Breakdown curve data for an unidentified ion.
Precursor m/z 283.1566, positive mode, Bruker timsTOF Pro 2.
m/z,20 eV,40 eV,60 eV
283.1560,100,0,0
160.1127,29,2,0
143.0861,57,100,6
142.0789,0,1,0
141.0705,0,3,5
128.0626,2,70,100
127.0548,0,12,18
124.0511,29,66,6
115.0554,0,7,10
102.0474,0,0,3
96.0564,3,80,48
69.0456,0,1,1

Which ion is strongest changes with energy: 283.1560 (C16H19N4O+) at the low end, 128.0626 (C10H8+) at the high end.
adduct	[M+H]+
fragments	160.1127 C11H14N+, 143.0861 C11H11+, 128.0626 C10H8+, 127.0548 C10H7+, 124.0511 C5H6N3O+, 96.0564 C4H6N3+
formula	C16H18N4O
smiles	O=C(CCc1nnc[nH]1)N1CC2CCC1c1ccccc12
